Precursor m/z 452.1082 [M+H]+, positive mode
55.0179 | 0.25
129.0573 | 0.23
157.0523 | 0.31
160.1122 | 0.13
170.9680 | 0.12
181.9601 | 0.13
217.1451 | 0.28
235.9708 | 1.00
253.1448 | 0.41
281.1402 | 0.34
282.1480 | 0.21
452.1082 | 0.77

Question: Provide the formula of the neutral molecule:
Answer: C22H22BrN5O
Question: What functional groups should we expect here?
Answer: aniline nitrogen; benzene ring; pyrimidine; aryl bromide
Question: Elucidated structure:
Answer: CC(C)(C)c1ccc(-c2nc3nc(CNc4ccc(Br)cc4)cc(=O)n3[nH]2)cc1
Question: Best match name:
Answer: 5-{[(4-BROMOPHENYL)AMINO]METHYL}-2-(4-TERT-BUTYLPHENYL)-4H,7H-[1,2,4]TRIAZOLO[1,5-A]PYRIMIDIN-7-ONE
Question: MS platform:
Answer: Orbitrap ID-X
Question: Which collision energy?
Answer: NCE 20/45/60 merged
